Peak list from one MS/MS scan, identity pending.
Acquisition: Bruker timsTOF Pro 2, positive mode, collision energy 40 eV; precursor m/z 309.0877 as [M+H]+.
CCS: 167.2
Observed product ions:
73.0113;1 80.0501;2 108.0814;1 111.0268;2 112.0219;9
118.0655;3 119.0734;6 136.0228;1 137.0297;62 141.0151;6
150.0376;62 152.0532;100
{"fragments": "152.0532 C8H10NS+; 150.0376 C8H8NS+; 141.0151 C7H3F2O+; 137.0297 C7H7NS+; 112.0219 C5H6NS+", "formula": "C15H14F2N2OS", "rdbe": "9", "name": "N-[cyclopropyl(4-methyl-1,3-thiazol-2-yl)methyl]-2,3-difluorobenzamide", "smiles": "Cc1csc(C(NC(=O)c2cccc(F)c2F)C2CC2)n1"}
